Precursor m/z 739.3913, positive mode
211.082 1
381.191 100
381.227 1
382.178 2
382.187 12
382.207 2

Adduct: [2M+Na]+
Neutral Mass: 358.2005
Formula: C19H26N4O3
Groups: amide, lactam, primary amine, benzene ring, pyrrolidine
Smiles: CC(C)CC(NC(=O)CN)C(=O)N1CCC2(C1)C(=O)Nc1ccccc12
Name: 2-amino-N-[(2S)-4-methyl-1-oxo-1-{2-oxo-1,2-dihydrospiro[indole-3,3'-pyrrolidin]-1'-yl}pentan-2-yl]acetamide
Instrument: Bruker timsTOF Pro 2
Collision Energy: 60 eV
Ccs: 273.8
